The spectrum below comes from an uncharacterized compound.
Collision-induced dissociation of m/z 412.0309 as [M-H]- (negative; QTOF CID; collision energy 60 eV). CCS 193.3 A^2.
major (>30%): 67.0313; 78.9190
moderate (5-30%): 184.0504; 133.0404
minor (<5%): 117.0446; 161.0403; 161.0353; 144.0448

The [M-H]- assignment implies a neutral mass of 412.0309 + 1.0073 = 413.0382 Da.
Allowing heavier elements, C19H16BrN3O3 fits at +1.6 ppm (RDBE 13).
Identify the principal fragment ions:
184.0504 C10H6N3O-, loss of C9H9BrO2
78.9190 Br-, loss of C19H15N3O3; bromide
67.0313 C3H3N2-, loss of C16H12BrNO3
Substructures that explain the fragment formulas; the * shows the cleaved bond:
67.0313 *n1ccnc1
The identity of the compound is CCOC(=O)c1ccc(-n2ccnc2)c(NC(=O)c2cccc(Br)c2)c1, formula C19H16BrN3O3.
